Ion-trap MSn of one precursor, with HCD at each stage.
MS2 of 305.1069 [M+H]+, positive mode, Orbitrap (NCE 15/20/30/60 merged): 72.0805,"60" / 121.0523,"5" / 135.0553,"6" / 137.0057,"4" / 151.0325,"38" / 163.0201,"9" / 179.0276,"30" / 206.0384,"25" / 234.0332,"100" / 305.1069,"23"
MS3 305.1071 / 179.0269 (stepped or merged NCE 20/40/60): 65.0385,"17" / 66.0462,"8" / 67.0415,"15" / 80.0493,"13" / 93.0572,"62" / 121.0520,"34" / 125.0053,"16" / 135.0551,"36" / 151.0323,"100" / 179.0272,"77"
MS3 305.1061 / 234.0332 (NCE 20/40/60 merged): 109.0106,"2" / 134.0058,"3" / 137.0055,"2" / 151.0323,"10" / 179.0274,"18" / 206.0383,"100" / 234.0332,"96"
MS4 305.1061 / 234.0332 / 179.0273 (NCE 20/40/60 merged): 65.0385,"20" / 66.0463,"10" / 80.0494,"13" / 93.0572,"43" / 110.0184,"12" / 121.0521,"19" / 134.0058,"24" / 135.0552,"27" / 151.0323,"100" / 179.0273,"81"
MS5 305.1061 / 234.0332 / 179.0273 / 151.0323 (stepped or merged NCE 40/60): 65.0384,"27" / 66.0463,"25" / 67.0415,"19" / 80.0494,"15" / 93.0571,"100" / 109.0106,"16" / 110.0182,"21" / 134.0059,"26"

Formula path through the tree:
C14H17N4O2S+, minus C4H9N gives C10H8N3O2S+, minus C2HNO gives C8H7N2OS+, minus CO gives C7H7N2S+
Which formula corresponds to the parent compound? C14H16N4O2S. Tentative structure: Cc1ccc(C(c2sc3ncnn3c2O)N2CCCC2)o1.
